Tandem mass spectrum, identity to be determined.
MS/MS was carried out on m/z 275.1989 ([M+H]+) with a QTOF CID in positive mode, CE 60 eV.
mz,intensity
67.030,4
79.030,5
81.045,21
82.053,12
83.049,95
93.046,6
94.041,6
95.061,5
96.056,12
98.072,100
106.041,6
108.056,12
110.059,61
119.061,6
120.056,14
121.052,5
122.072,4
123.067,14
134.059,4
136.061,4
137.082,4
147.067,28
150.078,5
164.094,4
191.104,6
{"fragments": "120.056 C6H6N3+; 98.072 C4H8N3+; 96.056 C4H6N3+; 83.049 C3H5N3+; 81.045 C4H5N2+", "formula": "C14H22N6", "smiles": "Cc1cc(N)n(-c2cc(NC(C)C(C)(C)C)ncn2)n1"}
